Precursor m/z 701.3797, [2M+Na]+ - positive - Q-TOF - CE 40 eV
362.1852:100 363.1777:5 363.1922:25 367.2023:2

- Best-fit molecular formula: C20H25N3O2
